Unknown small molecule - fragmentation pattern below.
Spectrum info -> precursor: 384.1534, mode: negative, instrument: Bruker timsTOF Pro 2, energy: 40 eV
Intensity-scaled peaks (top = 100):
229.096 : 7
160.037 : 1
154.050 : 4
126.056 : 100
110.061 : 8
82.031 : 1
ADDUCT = [M-H]-
FORMULA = C18H22F3N3O3
RDBE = 8
GROUPS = carboxylic acid; amide; tertiary amine; aniline nitrogen; benzene ring; piperazine; pyrrolidine
SMILES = O=C(O)C1CCCN1CC(=O)N1CCN(c2cccc(C(F)(F)F)c2)CC1
NAME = (2R)-1-(2-oxo-2-{4-[3-(trifluoromethyl)phenyl]piperazin-1-yl}ethyl)pyrrolidine-2-carboxylic acid
